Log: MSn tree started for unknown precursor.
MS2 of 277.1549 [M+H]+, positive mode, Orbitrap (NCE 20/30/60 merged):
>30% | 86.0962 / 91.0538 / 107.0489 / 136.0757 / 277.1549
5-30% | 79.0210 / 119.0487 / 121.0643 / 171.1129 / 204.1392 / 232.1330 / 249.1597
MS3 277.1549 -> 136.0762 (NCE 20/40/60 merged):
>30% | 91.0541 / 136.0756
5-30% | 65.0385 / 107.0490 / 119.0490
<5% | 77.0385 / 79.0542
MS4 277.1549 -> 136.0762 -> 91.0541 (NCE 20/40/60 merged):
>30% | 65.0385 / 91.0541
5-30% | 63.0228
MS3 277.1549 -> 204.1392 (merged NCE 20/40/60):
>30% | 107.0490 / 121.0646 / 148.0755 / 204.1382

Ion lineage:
C15H21N2O3+ -(C7H11NO2)-> C8H10NO+ -(CH3NO)-> C7H7+
C15H21N2O3+ -(C2H3NO2)-> C13H18NO+
Which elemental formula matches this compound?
C15H20N2O3
Based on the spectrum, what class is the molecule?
Organic acids and derivatives / Carboxylic acids and derivatives
Structure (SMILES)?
CC(C)CC1NC(=O)C(Cc2ccc(O)cc2)NC1=O
Known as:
cyclo(L-Tyr-L-Leu)
